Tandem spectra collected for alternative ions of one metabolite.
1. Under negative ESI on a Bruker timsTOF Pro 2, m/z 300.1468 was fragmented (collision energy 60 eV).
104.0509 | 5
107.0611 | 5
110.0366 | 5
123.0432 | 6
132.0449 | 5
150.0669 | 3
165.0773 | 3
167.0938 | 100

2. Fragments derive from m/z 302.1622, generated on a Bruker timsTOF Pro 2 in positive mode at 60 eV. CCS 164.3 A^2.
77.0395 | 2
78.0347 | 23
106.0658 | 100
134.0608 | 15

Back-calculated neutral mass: 301.1541 from 300.1468 as [M-H]-; 301.1549 from 302.1622 as [M+H]+.
Q: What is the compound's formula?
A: C15H19N5O2
Q: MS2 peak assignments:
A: from the [M-H]- precursor, 167.0938 C7H11N4O-; 165.0773 C7H9N4O-; 132.0449 C8H6NO-; 110.0366 C4H4N3O-; 104.0509 C7H6N-
Q: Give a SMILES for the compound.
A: O=C(CCc1ccccn1)N1CCC(c2nc(=O)[nH][nH]2)CC1
